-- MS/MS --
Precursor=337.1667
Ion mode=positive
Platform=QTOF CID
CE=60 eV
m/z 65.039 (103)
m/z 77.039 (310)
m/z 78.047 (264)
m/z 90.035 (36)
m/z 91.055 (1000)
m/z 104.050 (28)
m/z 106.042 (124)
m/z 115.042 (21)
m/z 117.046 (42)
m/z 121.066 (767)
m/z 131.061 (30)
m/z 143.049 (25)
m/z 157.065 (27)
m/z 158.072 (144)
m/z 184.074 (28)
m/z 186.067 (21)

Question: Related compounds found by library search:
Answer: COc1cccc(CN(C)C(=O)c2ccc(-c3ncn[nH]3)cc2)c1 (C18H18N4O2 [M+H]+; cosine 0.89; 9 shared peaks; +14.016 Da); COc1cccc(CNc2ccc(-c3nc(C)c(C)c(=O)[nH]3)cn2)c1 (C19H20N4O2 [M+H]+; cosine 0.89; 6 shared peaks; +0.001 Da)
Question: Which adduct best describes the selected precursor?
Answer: [M+H]+
Question: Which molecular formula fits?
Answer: C19H20N4O2
Question: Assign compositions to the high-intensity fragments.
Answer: 121.066 C8H9O+, 91.055 C7H7+, 77.039 C6H5+
Question: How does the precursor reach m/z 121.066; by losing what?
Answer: C11H12N4O
Question: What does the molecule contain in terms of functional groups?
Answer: amide, methoxy, benzene ring
Question: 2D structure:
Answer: COc1cccc(CN(C)C(=O)c2ccc(-c3ncn(C)n3)cc2)c1
Question: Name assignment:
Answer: N-[(3-methoxyphenyl)methyl]-N-methyl-4-(1-methyl-1H-1,2,4-triazol-3-yl)benzamide
